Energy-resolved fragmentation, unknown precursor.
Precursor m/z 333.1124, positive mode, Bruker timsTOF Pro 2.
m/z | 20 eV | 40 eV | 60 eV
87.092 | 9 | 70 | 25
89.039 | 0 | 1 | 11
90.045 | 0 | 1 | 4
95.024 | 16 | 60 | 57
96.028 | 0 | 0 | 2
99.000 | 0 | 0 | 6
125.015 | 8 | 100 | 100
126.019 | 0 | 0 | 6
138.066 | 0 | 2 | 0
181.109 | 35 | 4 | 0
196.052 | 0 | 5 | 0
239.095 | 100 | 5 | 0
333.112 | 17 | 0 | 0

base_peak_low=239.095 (C12H16ClN2O+); base_peak_high=125.015 (C7H6Cl+)
What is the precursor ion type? [M+H]+. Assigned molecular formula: C16H17ClN4O2. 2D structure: O=C(Cc1ccccc1Cl)N1CCN(C(=O)c2cn[nH]c2)CC1.
